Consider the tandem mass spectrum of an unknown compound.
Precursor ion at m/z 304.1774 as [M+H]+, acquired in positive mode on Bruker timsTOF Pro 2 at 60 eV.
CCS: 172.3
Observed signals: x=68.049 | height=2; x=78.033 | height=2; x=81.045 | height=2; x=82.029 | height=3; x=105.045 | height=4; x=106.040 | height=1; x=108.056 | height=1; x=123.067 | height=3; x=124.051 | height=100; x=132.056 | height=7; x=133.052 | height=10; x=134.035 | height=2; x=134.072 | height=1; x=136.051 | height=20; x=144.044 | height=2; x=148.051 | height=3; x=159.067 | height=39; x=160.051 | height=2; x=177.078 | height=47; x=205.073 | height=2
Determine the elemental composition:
C15H21N5O2
Does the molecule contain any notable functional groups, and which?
amide; pyrazole; pyrimidine
Canonical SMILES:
O=c1[nH]c(CCC(=O)N(CC)C2CCC2)nc2c1cnn2C
